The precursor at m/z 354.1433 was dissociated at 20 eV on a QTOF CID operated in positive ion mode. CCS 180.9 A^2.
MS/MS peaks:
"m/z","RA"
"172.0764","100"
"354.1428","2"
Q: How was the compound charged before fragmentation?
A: [M+H]+
Q: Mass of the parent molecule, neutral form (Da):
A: 353.1351
Q: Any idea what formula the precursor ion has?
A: C17H19F3N3O2+
Q: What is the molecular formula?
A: C17H18F3N3O2
Q: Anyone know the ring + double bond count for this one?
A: 9
Q: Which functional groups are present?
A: amide; lactam; benzene ring; indole; trifluoromethyl
Q: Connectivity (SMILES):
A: FC(F)(F)CN1CCC(NC(=O)c2cc3ccccc3n2CC)C1=O
